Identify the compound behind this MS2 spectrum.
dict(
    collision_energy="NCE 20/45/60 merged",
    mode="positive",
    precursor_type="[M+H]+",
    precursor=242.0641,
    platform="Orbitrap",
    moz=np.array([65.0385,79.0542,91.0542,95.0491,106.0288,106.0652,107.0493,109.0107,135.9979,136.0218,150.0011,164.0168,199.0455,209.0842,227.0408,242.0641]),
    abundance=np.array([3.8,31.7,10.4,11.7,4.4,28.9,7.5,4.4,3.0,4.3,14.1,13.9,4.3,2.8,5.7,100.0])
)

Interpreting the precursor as [M+H]+ gives M = 242.0641 - 1.0073, i.e. 241.0568 Da.
Candidates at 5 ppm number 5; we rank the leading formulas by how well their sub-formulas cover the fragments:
C14H11NOS +2.9 ppm, 100%
C11H12FNO2S -1.9 ppm, 95%
C6H13ClFN5S +1.7 ppm, 77%
C8H10F3NO4 +2.6 ppm, 56%
C9H6F3N5 -2.9 ppm, 50%
With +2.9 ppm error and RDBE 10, C14H11NOS fits the fragments better than the alternatives.
How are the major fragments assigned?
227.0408 C13H9NOS+, loss of a methyl radical (CH3)
199.0455 C12H9NS+, loss of C2H3O
150.0011 C7H4NOS+, loss of C7H8
91.0542 C7H7+, loss of C7H5NOS
79.0542 C6H7+, loss of C8H5NOS
Suggested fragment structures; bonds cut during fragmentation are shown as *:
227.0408 *c1ccc(-n2sc3ccccc3c2=O)cc1
150.0011 *n1sc2ccccc2c1=O
91.0542 *c1ccc(C)cc1
79.0542 *c1ccc(*)cc1
Verdict: PBIT, formula C14H11NOS, SMILES Cc1ccc(-n2sc3ccccc3c2=O)cc1.
What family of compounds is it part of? Organoheterocyclic compounds > Benzothiazoles
